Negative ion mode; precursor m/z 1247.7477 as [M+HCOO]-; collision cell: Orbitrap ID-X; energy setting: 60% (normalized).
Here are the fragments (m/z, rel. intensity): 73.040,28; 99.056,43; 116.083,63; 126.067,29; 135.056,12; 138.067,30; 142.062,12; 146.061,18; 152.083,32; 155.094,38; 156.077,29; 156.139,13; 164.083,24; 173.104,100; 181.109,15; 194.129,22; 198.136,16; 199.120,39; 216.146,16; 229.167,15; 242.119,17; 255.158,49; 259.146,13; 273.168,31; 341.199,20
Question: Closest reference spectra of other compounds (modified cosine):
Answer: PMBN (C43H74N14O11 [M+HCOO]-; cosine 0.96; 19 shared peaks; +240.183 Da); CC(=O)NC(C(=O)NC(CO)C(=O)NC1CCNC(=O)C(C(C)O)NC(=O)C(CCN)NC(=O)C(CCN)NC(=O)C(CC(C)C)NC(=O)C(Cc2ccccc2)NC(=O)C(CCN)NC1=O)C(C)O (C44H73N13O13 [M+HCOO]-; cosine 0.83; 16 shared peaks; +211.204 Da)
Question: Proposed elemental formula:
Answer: C56H98N16O13
Question: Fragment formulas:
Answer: 156.139 C9H18NO-
Question: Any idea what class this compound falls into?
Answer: Organic Polymers / Polypeptides
Question: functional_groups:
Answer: amide, lactam, alcohol, primary amine, benzene ring
Question: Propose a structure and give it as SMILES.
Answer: CCC(C)CCCCC(=O)NC(CCN)C(=O)NC(C(=O)NC(CCN)C(=O)NC1CCNC(=O)C(C(C)O)NC(=O)C(CCN)NC(=O)C(CCN)NC(=O)C(CC(C)C)NC(=O)C(Cc2ccccc2)NC(=O)C(CCN)NC1=O)C(C)O
Question: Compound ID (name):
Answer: Aerosporin
Question: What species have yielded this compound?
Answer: Paenibacillus polymyxa
